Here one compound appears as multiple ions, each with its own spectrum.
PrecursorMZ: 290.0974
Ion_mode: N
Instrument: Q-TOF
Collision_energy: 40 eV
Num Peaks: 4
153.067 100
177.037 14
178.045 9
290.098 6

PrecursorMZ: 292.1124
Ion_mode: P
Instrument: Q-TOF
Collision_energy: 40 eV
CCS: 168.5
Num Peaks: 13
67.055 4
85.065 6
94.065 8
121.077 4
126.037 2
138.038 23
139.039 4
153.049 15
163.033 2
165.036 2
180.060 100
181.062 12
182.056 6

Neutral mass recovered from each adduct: 291.1047 from 290.0974 as [M-H]-; 291.1051 from 292.1124 as [M+H]+.
Question: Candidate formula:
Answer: C14H17N3O2S
Question: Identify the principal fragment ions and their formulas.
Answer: from the [M+H]+ precursor, 180.060 C8H10N3S+; 153.049 C7H9N2S+; 94.065 C6H8N+; 85.065 C5H9O+; 67.055 C5H7+
Question: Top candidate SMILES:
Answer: Cn1cccc1-c1csc(NC(=O)C2CCOCC2)n1
Question: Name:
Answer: N-[4-(1-methyl-1H-pyrrol-2-yl)-1,3-thiazol-2-yl]oxane-4-carboxamide
